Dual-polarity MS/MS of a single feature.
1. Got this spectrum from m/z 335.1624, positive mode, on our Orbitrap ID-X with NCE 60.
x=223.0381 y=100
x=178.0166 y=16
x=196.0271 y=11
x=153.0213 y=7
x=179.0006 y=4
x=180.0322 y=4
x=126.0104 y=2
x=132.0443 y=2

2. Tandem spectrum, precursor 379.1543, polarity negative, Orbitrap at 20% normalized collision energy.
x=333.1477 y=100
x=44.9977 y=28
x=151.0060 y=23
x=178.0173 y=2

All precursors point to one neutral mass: 334.1551 from 335.1624 as [M+H]+; 334.1561 from 379.1543 as [M+HCOO]-.
Q: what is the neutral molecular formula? C17H23ClN4O
Can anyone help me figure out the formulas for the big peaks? from the [M+H]+ precursor, 223.0381 C9H8ClN4O+, 180.0322 C8H7ClN3+, 178.0166 C8H5ClN3+
Enter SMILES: CC(C)(C)CC(C)(C)NC(=O)c1cc(-n2cnnc2)ccc1Cl
